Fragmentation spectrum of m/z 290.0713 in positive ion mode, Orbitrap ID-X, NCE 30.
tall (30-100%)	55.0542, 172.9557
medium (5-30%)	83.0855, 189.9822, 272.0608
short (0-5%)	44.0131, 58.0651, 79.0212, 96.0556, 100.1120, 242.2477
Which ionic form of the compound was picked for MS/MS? [M+H]+. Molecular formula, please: C13H17Cl2NO2. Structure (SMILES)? CC(C)CC(CO)NC(=O)c1cc(Cl)cc(Cl)c1.
